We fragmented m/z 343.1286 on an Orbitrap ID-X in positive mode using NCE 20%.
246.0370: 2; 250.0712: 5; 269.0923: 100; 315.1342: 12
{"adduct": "[M+H]+", "candidate_formulas": "C16H20F2N2O2S (-0.1 ppm), C18H18N2O5 (-0.7 ppm), C14H25F2O3PS (-4.9 ppm); 36 CHNOPSFCl formulas within 5 ppm", "formula": "C18H18N2O5", "neutral_losses": "CO (carbon monoxide) to 315.1342", "rdbe": "11", "smiles": "CCOC(=O)C1=C(N)OC(C)=C(C(C)=O)C12C(=O)Nc1ccccc12"}
